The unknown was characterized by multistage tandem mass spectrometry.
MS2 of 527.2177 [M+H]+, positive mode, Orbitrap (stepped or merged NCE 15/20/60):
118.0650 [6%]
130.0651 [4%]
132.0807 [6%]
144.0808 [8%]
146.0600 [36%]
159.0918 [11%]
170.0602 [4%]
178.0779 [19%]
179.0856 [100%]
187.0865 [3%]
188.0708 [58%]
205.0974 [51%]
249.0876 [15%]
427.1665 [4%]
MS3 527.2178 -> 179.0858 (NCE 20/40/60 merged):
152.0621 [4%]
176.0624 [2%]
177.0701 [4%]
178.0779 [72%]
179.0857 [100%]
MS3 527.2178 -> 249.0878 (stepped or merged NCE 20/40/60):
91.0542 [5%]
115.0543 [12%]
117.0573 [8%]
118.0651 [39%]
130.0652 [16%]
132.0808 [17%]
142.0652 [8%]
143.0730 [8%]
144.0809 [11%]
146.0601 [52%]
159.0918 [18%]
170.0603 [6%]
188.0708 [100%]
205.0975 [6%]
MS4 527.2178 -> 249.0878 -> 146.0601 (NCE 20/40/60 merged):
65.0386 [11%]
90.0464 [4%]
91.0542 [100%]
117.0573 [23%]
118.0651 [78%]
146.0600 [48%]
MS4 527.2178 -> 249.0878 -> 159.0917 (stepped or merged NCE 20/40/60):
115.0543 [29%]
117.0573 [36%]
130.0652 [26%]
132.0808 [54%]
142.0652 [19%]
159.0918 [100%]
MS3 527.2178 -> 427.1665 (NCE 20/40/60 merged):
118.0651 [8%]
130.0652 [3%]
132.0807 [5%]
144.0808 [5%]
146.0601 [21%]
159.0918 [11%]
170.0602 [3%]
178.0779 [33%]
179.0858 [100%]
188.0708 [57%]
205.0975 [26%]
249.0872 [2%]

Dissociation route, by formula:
C31H31N2O6+ -(C17H20N2O6)-> C14H11+
C31H31N2O6+ -(C19H18O2)-> C12H13N2O4+ -(C3H5NO3)-> C9H8NO+
C31H31N2O6+ -(C19H18O2)-> C12H13N2O4+ -(C2H2O4)-> C10H11N2+
C31H31N2O6+ -(C5H8O2)-> C26H23N2O4+
formula: C31H30N2O6
class: Benzenoids / Fluorenes
smiles: c1cccc2c1-c1ccccc1C2COC(=O)NC(Cc1cn(C(=O)OC(C)(C)C)c2ccccc12)C(=O)O
name: Fmoc-D-Trp(Boc)-OH
